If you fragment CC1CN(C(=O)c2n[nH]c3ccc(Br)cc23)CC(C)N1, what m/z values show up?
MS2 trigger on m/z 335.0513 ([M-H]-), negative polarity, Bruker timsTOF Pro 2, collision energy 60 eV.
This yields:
# Peak m/z | rel_int | Ion
78.9184 | 1000 | Br-
193.9376 | 255 | 
194.9561 | 181 | C7H4BrN2-
335.0500 | 74 | C14H16BrN4O-
221.9439 | 42 | C8H3BrN2O-
255.1238 | 38 | C14H15N4O-
249.9618 | 28 | C9H5BrN3O-
192.9396 | 22 | C7H2BrN2-
CCS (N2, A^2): 173.1
